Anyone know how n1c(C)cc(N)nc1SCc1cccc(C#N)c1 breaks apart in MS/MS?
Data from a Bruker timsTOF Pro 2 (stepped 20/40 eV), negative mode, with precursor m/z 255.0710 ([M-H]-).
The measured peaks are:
106.042 = 0.08
134.008 = 0.11
139.022 = 0.05
140.024 = 0.09
156.056 = 0.35
221.082 = 1.00
255.069 = 0.44
